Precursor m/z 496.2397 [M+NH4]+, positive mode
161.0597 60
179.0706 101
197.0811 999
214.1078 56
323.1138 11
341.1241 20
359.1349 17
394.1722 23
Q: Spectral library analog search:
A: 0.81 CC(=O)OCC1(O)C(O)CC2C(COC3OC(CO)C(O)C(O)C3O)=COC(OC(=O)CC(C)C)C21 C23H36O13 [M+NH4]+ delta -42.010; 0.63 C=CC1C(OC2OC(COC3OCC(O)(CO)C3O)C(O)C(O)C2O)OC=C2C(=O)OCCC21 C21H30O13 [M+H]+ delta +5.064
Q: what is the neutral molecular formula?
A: C21H34O12
Q: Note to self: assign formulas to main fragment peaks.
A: 197.0811 C10H13O4+, 179.0706 C10H11O3+, 161.0597 C10H9O2+
Q: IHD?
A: 5
Q: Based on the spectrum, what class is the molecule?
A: Lipids and lipid-like molecules > Prenol lipids > Terpene glycosides
Q: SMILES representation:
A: CC(C)CC(=O)OC1OC=C(COC2OC(CO)C(O)C(O)C2O)C2CC(O)C(O)(CO)C12
Q: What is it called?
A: Kanokoside B
Q: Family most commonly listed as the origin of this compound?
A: Adoxaceae
Q: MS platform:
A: Orbitrap ID-X
Q: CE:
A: 15% (normalized)
